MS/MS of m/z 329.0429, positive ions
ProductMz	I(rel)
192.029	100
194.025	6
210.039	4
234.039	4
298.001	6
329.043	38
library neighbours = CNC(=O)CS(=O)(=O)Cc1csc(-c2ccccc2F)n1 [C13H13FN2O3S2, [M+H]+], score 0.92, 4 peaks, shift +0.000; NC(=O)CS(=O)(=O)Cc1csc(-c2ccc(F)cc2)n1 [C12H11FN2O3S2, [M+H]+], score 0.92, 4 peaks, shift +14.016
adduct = [M+H]+
formula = C13H13FN2O3S2
fragments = 298.001 C12H9FNO3S2+; 192.029 C10H7FNS+
smiles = CNC(=O)CS(=O)(=O)Cc1csc(-c2ccc(F)cc2)n1
instrument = Bruker timsTOF Pro 2
collision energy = 20 eV
ccs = 168.1
